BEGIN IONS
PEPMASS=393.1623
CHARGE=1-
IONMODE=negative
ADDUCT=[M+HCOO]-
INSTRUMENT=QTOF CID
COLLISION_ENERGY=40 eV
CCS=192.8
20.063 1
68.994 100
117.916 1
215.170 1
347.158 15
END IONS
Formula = C16H23F3N2O3
Fragments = 347.158 C16H22F3N2O3-, 68.994 CF3-
Rdbe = 5
Groups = amide; piperidine; trifluoromethyl
Smiles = C1CC(C2OCCC2NC(=O)C(F)(F)F)CCN1C(=O)C1CC1C
